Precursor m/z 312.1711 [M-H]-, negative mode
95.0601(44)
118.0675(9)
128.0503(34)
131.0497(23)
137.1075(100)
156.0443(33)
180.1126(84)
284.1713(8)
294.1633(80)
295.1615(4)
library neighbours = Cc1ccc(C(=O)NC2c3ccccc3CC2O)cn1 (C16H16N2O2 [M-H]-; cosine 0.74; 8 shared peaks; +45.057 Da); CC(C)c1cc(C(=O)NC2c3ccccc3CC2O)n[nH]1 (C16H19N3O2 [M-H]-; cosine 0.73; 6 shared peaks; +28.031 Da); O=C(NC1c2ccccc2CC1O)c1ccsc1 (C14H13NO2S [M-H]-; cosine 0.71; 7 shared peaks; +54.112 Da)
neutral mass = 313.1790
formula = C18H23N3O2
precursor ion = C18H22N3O2-
smiles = CCCn1nc(C)c(C(=O)NC2c3ccccc3CC2O)c1C
instrument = Bruker timsTOF Pro 2
collision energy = 40 eV
ccs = 182.7
